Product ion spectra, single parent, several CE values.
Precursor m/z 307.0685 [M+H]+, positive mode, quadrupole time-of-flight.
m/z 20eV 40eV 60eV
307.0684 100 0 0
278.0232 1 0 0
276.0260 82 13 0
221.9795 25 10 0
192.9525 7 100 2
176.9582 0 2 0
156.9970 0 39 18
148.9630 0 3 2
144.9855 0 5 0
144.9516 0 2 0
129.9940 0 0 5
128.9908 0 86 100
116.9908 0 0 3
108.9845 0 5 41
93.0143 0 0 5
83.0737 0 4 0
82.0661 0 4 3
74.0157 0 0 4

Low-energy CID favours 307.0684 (C12H17ClFN2O2S+), whereas high-energy CID favours 128.9908 (C6H3ClF+).
formula: C12H16ClFN2O2S
smiles: CNC1CCN(S(=O)(=O)c2cccc(Cl)c2F)CC1
